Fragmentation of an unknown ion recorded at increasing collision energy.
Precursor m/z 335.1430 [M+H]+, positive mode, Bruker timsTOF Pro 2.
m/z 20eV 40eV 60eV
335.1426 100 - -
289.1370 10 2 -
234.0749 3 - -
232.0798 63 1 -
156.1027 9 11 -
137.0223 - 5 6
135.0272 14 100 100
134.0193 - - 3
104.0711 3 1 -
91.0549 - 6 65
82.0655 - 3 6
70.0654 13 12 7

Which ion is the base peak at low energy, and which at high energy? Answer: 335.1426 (C17H23N2O3S+) and 135.0272 (C8H7S+), respectively.
Identify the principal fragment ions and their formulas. 232.0798 C13H14NOS+; 156.1027 C8H14NO2+; 135.0272 C8H7S+; 91.0549 C7H7+; 70.0654 C4H8N+. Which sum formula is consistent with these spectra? C17H22N2O3S. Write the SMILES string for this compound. c1cccc2c1C(C(=O)NC1CC(N(CC)CC(=O)O)C1)CS2. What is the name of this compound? 2-{[3-(2,3-dihydro-1-benzothiophene-3-amido)cyclobutyl](ethyl)amino}acetic acid.
